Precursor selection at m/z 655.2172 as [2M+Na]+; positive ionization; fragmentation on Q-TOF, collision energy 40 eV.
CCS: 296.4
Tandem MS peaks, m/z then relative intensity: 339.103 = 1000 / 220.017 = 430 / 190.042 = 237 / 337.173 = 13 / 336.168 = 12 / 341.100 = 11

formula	C18H20O3S
fragments	339.103 C18H20NaO3S+; 220.017 C9H9NaO3S+; 190.042 C9H11NaOS+
smiles	Cc1ccc(C)c(CS(=O)Cc2cccc3c2OCCO3)c1
name	5-{[(2,5-dimethylphenyl)methanesulfinyl]methyl}-2,3-dihydro-1,4-benzodioxine
